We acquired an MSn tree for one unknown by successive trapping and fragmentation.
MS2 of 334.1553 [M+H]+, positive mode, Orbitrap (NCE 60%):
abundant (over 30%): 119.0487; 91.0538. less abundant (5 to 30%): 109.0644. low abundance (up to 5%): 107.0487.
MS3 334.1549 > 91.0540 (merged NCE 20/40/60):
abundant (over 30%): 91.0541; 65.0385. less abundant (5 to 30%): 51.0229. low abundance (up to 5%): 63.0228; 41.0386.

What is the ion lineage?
C20H20N3O2+ -(C13H13N3O2)-> C7H7+
Formula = C20H19N3O2
Smiles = Cc1ccccc1C(=O)Nc1ccccc1Cc1nc(C2CC2)no1
